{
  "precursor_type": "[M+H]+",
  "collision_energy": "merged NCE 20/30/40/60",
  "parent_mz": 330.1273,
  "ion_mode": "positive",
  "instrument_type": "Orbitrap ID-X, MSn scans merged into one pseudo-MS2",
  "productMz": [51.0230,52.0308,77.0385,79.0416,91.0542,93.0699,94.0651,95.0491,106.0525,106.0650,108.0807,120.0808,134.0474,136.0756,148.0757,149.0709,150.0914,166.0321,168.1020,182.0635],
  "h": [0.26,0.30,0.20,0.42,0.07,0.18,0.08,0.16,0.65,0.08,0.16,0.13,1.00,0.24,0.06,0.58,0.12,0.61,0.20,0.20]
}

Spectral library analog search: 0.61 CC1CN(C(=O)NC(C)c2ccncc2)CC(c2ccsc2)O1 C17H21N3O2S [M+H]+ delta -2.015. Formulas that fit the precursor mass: C15H13F2N7 (-0.1 ppm), C17H19N3O2S (+0.7 ppm), C16H24ClNO2S (-4.9 ppm); 26 CHNOPSFCl formulas within 5 ppm. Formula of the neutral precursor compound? C17H19N3O2S. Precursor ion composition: C17H20N3O2S+. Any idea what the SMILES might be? C(Sc1nc2ccc(OC)cc2[nH]1)c1ncc(C)c(OC)c1C. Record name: Ufiprazole.
